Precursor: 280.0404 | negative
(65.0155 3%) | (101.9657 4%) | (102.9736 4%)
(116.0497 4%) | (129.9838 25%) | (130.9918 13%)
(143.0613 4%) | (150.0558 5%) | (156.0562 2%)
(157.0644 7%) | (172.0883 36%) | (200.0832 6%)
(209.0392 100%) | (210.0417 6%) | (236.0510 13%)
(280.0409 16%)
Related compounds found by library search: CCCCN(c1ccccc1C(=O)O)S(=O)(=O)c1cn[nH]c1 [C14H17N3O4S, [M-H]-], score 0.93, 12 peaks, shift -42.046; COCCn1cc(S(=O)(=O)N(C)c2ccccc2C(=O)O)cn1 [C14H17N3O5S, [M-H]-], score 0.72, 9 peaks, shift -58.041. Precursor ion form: [M-H]-. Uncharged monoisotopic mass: 281.0470. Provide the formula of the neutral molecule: C11H11N3O4S. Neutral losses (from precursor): CO2 (carbon dioxide) to 236.0510. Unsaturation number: 8. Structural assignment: CN(c1ccccc1C(=O)O)S(=O)(=O)c1cn[nH]c1. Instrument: Bruker timsTOF Pro 2. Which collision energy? stepped 20/40/60 eV. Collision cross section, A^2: 154.9.
